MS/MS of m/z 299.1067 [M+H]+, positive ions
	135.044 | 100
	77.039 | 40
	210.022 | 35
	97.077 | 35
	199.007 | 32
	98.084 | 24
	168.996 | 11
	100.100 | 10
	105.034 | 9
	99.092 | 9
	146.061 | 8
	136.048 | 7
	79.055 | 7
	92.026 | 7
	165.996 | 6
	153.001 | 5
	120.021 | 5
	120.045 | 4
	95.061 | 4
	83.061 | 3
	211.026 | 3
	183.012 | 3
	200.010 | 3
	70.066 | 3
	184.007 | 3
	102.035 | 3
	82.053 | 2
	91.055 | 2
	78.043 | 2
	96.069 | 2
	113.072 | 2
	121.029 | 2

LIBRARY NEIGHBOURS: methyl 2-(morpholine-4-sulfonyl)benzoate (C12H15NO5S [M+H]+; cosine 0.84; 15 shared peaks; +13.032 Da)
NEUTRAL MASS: 298.0987
FORMULA: C13H18N2O4S
GROUPS: ester; methoxy; tertiary amine; sulfonamide; benzene ring; piperazine
SMILES: c1(S(=O)(=O)N2CCN(C)CC2)ccccc1C(=O)OC
INSTRUMENT: Bruker timsTOF Pro 2
COLLISION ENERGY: 40 eV
CCS: 160.3
